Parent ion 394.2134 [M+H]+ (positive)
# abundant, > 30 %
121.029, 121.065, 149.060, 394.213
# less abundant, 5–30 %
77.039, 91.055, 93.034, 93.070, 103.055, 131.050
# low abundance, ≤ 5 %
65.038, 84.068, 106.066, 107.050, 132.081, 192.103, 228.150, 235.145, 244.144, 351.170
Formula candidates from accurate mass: C12H30ClF2N7O3 (-1.4 ppm), C23H27N3O3 (+2.2 ppm), C18H36ClN3S2 (+5.6 ppm); 61 CHNOPSFCl formulas within 10 ppm. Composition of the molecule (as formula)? C23H27N3O3. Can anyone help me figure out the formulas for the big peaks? 149.060 C9H9O2+; 131.050 C9H7O+; 121.065 C8H9O+; 121.029 C7H5O2+; 103.055 C8H7+; 93.070 C7H9+; 93.034 C6H5O+; 91.055 C7H7+. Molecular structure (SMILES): CCOc1ccccc1C(=O)N1CCN(C2CCc3ccccc3NC2=O)CC1. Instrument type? Bruker timsTOF Pro 2. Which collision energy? 20/40/60 eV combined. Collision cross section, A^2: 196.6.
